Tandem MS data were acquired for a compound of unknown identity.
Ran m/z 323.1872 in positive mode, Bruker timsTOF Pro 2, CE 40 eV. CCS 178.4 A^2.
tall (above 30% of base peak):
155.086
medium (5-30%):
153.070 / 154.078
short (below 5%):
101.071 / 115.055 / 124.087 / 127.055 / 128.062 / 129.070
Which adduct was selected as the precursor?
[M+H]+
Provide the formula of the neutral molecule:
C19H22N4O
Elucidated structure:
CC(NC(=O)CNCCn1cccn1)c1cccc2ccccc12
